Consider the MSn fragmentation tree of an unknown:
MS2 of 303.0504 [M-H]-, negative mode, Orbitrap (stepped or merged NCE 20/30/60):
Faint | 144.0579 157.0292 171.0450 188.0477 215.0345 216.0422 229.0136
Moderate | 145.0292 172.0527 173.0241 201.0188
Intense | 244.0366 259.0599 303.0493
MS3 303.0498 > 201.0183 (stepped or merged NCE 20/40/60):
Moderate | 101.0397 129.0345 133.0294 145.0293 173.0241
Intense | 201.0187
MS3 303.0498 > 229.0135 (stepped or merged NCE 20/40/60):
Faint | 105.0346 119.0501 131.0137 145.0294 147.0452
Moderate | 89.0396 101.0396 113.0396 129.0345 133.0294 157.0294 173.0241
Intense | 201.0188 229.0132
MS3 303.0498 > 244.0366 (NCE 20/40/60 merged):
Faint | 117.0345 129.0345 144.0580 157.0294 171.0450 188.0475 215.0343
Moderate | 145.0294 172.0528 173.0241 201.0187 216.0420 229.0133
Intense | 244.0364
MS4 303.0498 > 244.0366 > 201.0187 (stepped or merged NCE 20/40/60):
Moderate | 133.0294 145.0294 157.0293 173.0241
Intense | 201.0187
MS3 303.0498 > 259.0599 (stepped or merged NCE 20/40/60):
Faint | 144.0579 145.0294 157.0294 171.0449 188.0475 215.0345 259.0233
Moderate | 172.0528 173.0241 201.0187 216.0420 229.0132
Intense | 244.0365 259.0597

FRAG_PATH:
C15H11O7- -(C4H6O3)-> C11H5O4-
C15H11O7- -(C3H6O2)-> C12H5O5-
C15H11O7- -(C2H3O2)-> C13H8O5- -(C2H3O)-> C11H5O4-
C15H11O7- -(CO2)-> C14H11O5-
1. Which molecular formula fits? C15H12O7
2. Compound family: 1-benzopyrans
3. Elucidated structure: c12cc(OC)c(O)c(C(=O)O)c1c(=O)c1c(o2)C=C(C)OC1
